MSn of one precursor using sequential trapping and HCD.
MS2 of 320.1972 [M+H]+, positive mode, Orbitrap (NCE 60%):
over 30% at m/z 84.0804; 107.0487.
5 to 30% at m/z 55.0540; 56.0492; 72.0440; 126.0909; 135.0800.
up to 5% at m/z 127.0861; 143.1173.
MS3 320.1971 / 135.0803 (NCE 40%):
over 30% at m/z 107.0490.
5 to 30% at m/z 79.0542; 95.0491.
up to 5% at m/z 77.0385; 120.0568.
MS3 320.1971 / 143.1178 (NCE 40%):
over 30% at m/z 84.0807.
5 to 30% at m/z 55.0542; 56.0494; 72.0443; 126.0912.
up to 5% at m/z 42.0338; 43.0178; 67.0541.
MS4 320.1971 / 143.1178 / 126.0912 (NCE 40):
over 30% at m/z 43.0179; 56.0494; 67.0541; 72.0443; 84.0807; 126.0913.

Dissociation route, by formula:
C17H26N3O3+, minus C8H15N3O2 gives C9H11O+
C17H26N3O3+, minus C10H11NO2 gives C7H15N2O+, minus H3N gives C7H12NO+
So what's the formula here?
C17H25N3O3
Enter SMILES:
N(C(=O)NC(C)Cc1ccc(O)cc1)C1CCN(C(C)=O)CC1
Which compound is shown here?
1-(1-acetylpiperidin-4-yl)-3-[1-(4-hydroxyphenyl)propan-2-yl]urea
